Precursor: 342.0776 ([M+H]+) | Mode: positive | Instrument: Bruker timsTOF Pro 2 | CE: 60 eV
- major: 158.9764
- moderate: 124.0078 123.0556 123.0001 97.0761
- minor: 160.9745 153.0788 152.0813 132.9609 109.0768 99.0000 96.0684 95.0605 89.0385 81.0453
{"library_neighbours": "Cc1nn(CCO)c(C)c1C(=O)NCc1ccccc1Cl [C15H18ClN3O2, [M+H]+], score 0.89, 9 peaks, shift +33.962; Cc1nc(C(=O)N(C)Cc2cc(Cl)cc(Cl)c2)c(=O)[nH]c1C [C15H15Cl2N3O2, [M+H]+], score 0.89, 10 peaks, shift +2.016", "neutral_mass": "341.0698", "formula": "C15H17Cl2N3O2", "fragments": "158.9764 C7H5Cl2+, 123.0556 C6H7N2O+, 123.0001 C7H4Cl+", "smiles": "Cc1cc(C(=O)N(CCO)Cc2ccc(Cl)c(Cl)c2)n(C)n1", "name": "N-[(3,4-dichlorophenyl)methyl]-N-(2-hydroxyethyl)-1,3-dimethyl-1H-pyrazole-5-carboxamide"}
